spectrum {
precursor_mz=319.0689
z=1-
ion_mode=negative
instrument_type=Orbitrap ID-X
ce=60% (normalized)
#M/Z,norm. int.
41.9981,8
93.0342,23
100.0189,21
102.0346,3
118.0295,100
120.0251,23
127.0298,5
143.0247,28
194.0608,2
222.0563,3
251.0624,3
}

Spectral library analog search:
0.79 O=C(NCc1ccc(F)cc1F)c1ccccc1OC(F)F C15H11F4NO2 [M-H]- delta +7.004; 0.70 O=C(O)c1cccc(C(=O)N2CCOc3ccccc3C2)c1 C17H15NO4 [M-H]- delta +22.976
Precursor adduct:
[M-H]-
Chemical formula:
C16H11F3N2O2
Functional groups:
amide, nitrile, benzene ring, aryl fluoride
Assigned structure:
N#Cc1ccc(CNC(=O)c2ccccc2OC(F)F)c(F)c1
